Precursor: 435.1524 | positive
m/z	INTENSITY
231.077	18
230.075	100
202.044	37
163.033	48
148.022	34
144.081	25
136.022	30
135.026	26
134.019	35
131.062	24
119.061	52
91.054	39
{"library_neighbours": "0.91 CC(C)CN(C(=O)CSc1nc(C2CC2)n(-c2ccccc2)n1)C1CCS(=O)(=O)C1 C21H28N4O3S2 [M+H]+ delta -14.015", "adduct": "[M+H]+", "candidate_formulas": "C20H26N4O3S2 (+1.1 ppm), C24H25ClF2O3 (-2.1 ppm), C14H27N8O2PS2 (+3.5 ppm); 226 CHNOPSFCl formulas within 10 ppm", "formula": "C20H26N4O3S2", "groups": "amide; sulfone; thioether; benzene ring", "smiles": "CCCN(C(=O)CSc1nc(C2CC2)n(-c2ccccc2)n1)C1CCS(=O)(=O)C1", "instrument": "Bruker timsTOF Pro 2", "collision_energy": "60 eV", "ccs": "203.6"}
